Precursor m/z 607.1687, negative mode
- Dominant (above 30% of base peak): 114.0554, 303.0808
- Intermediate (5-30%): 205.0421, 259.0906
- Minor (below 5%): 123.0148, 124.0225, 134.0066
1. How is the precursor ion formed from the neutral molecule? [2M-H]-
2. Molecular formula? C15H16N2O3S
3. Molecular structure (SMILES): s1c(CCC(=O)N2CCC(C(=O)O)C2)nc2ccccc12
4. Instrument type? Bruker timsTOF Pro 2
5. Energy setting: 20/40/60 eV combined
6. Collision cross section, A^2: 236.2
